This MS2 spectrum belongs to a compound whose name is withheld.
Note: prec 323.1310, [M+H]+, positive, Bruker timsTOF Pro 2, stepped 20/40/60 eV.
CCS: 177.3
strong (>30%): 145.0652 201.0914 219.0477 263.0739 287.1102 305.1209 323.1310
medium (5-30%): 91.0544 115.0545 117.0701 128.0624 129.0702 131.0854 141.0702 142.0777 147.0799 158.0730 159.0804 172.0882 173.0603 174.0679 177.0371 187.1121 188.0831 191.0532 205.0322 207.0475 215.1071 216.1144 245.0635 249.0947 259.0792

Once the [M+H]+ adduct is accounted for, M = 323.1310 - 1.0073 = 322.1237 Da.
53 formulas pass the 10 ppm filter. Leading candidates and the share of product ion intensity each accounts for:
C17H22O4S -0.5 ppm, 100%
C15H16F2N4O2 -1.3 ppm, 90%
C18H15FN4O +2.3 ppm, 81%
C16H20FN2O2P -2.9 ppm, 86%
C10H19FN6O3S +4.3 ppm, 83%
Result: C17H22O4S explains the most MS/MS signal at -0.5 ppm, RDBE 7.
Annotated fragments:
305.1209 C17H21O3S+, loss of water (H2O)
287.1102 C17H19O2S+, loss of two waters (H4O2)
263.0739 C14H15O3S+, loss of C3H8O
219.0477 C12H11O2S+, loss of C5H12O2
216.1144 C14H16O2+, loss of C3H7O2S
201.0914 C13H13O2+, loss of C4H10O2S
174.0679 C11H10O2+, loss of C6H13O2S
145.0652 C10H9O+, loss of C7H14O3S
129.0702 C10H9+, loss of C7H14O4S
Which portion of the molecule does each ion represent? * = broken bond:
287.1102 *CC(*)CSCc1cc(=O)oc2cc(C)c(C(C)C)cc12
219.0477 *CSCc1cc(=O)oc2cc(C)c(*)cc12
216.1144 *Cc1cc(=O)oc2cc(C)c(C(C)C)cc12
201.0914 *c1cc(=O)oc2cc(C)c(C(C)C)cc12
Formula C17H22O4S - structure Cc1cc2oc(=O)cc(CSCC(O)CO)c2cc1C(C)C.
